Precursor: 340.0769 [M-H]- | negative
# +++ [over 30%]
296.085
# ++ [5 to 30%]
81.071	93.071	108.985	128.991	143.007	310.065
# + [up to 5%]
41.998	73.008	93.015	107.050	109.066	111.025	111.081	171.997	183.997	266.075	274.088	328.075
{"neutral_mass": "341.0830", "formula": "C16H17ClFNO4", "smiles": "O=C(O)C(NC(=O)C1CC12CCOCC2)c1ccc(Cl)c(F)c1", "instrument": "Orbitrap ID-X, MSn scans merged into one pseudo-MS2", "collision_energy": "merged NCE 15/20/40/60"}
